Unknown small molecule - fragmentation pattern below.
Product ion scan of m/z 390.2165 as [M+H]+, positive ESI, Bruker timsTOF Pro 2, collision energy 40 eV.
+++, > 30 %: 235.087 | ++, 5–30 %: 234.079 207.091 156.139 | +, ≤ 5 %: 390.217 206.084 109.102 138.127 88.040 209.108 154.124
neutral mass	389.2103
precursor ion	C24H28N3O2+
fragments	235.087 C15H11N2O+, 234.079 C15H10N2O+, 207.091 C14H11N2+, 156.139 C9H18NO+
formula	C24H27N3O2
groups	amide, alcohol, benzene ring, pyridine, indole, piperidine
smiles	O=C(c1cc2ccccc2n1Cc1ccncc1)N1CCC2(CCC2)C(CO)C1
